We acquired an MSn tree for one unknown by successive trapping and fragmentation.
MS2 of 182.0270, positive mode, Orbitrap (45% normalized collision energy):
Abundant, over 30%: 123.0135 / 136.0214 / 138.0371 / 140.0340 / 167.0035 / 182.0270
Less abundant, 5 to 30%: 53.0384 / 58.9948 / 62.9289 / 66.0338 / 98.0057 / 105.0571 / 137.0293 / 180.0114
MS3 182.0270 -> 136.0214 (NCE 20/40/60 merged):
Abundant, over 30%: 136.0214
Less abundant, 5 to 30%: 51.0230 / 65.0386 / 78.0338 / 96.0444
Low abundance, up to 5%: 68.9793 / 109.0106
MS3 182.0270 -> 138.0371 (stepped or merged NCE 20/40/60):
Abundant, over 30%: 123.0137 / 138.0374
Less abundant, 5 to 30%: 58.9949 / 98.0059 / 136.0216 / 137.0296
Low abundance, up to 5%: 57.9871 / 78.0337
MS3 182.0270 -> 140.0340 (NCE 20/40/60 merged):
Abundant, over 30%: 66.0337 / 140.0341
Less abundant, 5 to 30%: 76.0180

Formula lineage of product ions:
C8H8NO2S+ -(CH2O2)-> C7H6NS+
C8H8NO2S+ -(CO2)-> C7H8NS+
Adduct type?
[M+H-H2O]+
Formula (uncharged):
C8H9NO3S
Known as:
2-(oxolan-2-yl)-1,3-thiazole-5-carboxylic acid
Please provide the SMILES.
c1nc(C2CCCO2)sc1C(=O)O
